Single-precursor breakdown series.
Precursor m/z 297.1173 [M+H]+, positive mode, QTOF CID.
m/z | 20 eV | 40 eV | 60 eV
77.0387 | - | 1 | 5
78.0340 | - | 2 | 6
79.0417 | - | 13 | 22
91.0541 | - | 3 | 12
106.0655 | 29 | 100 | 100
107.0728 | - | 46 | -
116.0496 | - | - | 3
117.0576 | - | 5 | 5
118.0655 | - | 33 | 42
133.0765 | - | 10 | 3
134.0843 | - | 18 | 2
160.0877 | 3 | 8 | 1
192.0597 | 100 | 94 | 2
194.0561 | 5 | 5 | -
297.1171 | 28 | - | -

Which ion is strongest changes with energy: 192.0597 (C9H10N3S+) at the low end, 106.0655 (C7H8N+) at the high end.
FRAGMENTS	192.0597 C9H10N3S+; 107.0728 C7H9N+; 106.0655 C7H8N+; 91.0541 C7H7+; 79.0417 C5H5N+
FORMULA	C16H16N4S
SMILES	Cc1ccc(-c2nnc(SC(C)c3cccnc3)[nH]2)cc1
NAME	3-(1-{[5-(4-methylphenyl)-4H-1,2,4-triazol-3-yl]sulfanyl}ethyl)pyridine
